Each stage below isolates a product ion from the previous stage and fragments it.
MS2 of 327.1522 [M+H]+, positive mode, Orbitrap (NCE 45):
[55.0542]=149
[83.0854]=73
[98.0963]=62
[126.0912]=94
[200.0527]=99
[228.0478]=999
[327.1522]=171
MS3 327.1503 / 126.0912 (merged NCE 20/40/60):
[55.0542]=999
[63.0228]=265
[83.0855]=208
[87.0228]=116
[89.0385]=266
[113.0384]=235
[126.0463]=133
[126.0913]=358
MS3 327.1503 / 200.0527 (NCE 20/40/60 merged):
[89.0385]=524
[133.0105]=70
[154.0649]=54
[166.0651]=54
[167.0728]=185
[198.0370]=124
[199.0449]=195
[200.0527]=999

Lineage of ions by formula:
C19H23N2OS+, minus C12H11NS gives C7H12NO+
C19H23N2OS+, minus C7H13NO gives C12H10NS+
formula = C19H22N2OS
smiles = O=C(c1ccc(-c2csc(C3CC3)n2)cc1)N1CCCCCC1
name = 1-[4-(2-CYCLOPROPYL-1,3-THIAZOL-4-YL)BENZOYL]AZEPANE
